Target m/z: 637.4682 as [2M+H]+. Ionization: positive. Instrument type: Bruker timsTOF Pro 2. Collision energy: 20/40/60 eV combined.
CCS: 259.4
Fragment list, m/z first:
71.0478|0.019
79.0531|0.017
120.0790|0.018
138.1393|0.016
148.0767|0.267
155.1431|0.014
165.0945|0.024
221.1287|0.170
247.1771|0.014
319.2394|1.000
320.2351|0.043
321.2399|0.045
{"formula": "C19H30N2O2", "groups": "amide, secondary amine, benzene ring", "smiles": "C(CC)(CC)C1CC(NCc2ccc(C(=O)NC)cc2)CCO1"}
